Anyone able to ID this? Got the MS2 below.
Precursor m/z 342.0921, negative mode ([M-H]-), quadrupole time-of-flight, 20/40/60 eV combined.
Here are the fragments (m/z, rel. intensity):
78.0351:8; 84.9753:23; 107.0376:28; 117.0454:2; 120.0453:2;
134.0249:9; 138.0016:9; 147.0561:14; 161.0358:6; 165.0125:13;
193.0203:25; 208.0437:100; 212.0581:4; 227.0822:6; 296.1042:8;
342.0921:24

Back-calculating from [M-H]-, 342.0921 + 1.0073 yields a neutral mass of 343.0994 Da.
Elemental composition C17H17N3O3S (+0.9 ppm, RDBE 11), picked from 77 formulas within 10 ppm.
Candidate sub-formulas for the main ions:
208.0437 C10H10NO2S-, loss of C7H6N2O
193.0203 C9H7NO2S-, loss of C8H9N2O
165.0125 C7H5N2OS-, loss of C10H11NO2
147.0561 C8H7N2O-, loss of C9H9NO2S
134.0249 C7H4NO2-, loss of C10H12N2OS
107.0376 C6H5NO-, loss of C11H11N2O2S
84.9753 C3HOS-, loss of C14H15N3O2
Conclusion: N-(4-methoxyphenyl)-3-(pyridine-4-carbonyl)-1,3-thiazolidine-4-carboxamide, C17H17N3O3S, COc1ccc(NC(=O)C2CSCN2C(=O)c2ccncc2)cc1.
